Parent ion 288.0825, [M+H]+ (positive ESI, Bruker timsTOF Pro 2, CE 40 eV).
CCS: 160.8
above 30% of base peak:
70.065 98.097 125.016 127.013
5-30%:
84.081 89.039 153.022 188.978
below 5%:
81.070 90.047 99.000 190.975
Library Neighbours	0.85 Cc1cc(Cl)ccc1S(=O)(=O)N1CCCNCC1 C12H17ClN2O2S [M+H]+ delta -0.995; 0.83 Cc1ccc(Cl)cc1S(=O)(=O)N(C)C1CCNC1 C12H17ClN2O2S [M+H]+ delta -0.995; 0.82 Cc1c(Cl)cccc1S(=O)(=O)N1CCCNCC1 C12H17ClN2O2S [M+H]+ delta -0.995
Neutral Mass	287.0747
Formula	C13H18ClNO2S
Smiles	Cc1cc(S(=O)(=O)N2CCCCCC2)ccc1Cl
